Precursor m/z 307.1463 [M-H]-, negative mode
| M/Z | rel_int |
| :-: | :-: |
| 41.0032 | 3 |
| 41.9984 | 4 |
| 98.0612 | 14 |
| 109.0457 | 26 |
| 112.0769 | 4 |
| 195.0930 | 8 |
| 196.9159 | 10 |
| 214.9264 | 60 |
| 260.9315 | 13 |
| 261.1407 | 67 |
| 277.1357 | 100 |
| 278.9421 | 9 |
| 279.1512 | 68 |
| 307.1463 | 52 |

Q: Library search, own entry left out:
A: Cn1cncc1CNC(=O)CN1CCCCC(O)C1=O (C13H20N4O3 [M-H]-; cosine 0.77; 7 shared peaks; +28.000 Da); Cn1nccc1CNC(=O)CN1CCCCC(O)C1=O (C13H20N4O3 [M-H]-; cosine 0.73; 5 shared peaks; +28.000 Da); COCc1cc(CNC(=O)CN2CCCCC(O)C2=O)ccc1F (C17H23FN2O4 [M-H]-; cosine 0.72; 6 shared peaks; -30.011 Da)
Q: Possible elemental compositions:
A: C16H21FN2O3 (-0.1 ppm), C12H20N8S (+1.3 ppm), C18H25ClO2 (-2.4 ppm), C11H25ClN6S (-4.6 ppm); 14 CHNOPSFCl formulas within 5 ppm
Q: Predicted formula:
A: C16H21FN2O3
Q: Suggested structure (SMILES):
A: C(=O)(CN1CCCCC(O)C1=O)NCc1ccc(C)c(F)c1
Q: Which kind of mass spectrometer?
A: Orbitrap ID-X, MSn scans merged into one pseudo-MS2
Q: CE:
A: stepped or merged NCE 20/30/40/60
